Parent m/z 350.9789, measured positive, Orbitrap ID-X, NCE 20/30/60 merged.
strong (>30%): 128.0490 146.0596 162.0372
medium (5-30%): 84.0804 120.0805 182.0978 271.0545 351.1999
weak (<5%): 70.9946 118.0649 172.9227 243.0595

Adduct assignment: [M+H]+. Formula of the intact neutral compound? C14H11BrN2O2S. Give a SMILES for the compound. c1ccc2c(c1)CCN2C(=S)NC(=O)c1ccc(Br)o1.
